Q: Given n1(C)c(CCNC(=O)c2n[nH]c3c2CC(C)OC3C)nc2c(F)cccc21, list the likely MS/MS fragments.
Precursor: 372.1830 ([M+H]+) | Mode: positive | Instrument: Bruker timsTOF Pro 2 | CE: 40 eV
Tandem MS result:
165.0831 (4) C9H10FN2+; 177.0832 (100) C10H10FN2+;
179.0826 (7) C9H11N2O2+; 194.1100 (5) C10H13FN3+
CCS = 191.0
